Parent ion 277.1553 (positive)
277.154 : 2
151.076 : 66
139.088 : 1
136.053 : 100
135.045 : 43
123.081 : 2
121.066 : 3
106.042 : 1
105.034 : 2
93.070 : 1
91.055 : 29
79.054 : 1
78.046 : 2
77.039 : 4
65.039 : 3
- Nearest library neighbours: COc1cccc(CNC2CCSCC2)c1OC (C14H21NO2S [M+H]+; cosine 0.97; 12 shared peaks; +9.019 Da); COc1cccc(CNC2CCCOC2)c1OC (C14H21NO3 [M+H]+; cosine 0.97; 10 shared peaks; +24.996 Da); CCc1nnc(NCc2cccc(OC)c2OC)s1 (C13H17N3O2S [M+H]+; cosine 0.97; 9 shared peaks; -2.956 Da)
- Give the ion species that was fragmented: [M+H]+
- Which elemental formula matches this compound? C15H20N2O3
- Rings/DBs: 7
- What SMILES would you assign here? COc1cccc(CNc2cc(C(C)C)on2)c1OC
- Instrument: Bruker timsTOF Pro 2
- Energy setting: 20/40/60 eV combined
- Collision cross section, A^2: 164.2
